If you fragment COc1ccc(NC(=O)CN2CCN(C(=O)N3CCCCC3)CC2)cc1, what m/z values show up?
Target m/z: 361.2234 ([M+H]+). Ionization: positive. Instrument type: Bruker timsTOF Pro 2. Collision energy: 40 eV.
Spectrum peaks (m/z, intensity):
LARGE (over 30%): 112.0763 [C6H10NO+]; 125.0717 [C6H9N2O+]; 99.0924 [C5H11N2+]
MEDIUM (5 to 30%): 210.1611 [C11H20N3O+]; 276.1358 [C14H18N3O3+]; 150.0920 [C9H12NO+]; 69.0707 [C5H9+]
SMALL (up to 5%): 248.1404 [C13H18N3O2+]; 136.0762 [C8H10NO+]; 84.0813 [C5H10N+]; 234.1242 [C12H16N3O2+]; 155.1189 [C8H15N2O+]; 164.0715 [C9H10NO2+]; 141.0667; 127.0875 [C6H11N2O+]; 97.0764 [C5H9N2+]
